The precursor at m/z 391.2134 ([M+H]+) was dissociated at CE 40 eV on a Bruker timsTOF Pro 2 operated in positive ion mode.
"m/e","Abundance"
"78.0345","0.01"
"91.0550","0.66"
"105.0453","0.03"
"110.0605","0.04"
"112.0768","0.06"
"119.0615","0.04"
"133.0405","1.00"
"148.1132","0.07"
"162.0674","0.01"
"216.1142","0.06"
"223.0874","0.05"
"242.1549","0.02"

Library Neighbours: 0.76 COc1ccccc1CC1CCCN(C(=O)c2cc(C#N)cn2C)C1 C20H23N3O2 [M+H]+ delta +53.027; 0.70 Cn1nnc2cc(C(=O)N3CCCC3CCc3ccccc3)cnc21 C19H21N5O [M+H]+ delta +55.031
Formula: C23H26N4O2
Diagnostic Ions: 91.0550 = benzyl/tropylium
Groups: amide; nitrile; benzene ring; piperidine
Smiles: Cn1cc(C#N)cc1C(=O)N1CCC(C(=O)N(Cc2ccccc2)C2CC2)CC1
